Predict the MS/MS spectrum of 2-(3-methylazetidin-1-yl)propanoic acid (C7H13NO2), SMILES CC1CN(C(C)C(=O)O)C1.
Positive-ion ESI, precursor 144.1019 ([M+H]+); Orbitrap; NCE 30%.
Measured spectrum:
144.1015 13 C7H14NO2+
102.0546 8 C4H8NO2+
98.0960 100 C6H12N+
81.0695 2 C6H9+
74.0597 13 C3H8NO+
69.0695 2 C5H9+
56.0492 47 C3H6N+
55.0540 11 C4H7+
44.0493 6 C2H6N+
